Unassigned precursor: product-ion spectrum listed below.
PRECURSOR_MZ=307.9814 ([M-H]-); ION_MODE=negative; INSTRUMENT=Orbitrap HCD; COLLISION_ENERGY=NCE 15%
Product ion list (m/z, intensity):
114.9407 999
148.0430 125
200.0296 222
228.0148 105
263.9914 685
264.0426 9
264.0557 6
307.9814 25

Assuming [M-H]-, what neutral mass results? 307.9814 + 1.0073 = 308.9887 Da.
Elemental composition C10H12ClNO4S2 (-3.1 ppm, RDBE 5), picked from 33 formulas within 5 ppm.
MS2 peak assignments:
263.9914 C9H11ClNO2S2-, loss of carbon dioxide (CO2)
228.0148 C9H10NO2S2-, loss of CHClO2
148.0430 C5H10NO2S-, loss of C5HClO2S
114.9407 C4ClS-, loss of C6H11NO4S
Which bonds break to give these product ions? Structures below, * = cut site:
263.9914 *c1cc(S(=O)(=O)N2CCCCC2)sc1Cl
228.0148 *c1cc(S(=O)(=O)N2CCCCC2)sc1*
148.0430 *S(=O)(=O)N1CCCCC1
114.9407 *c1cc(*)c(Cl)s1
Identified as Clc1sc(S(=O)(=O)N2CCCCC2)cc1C(=O)O (molecular formula C10H12ClNO4S2).
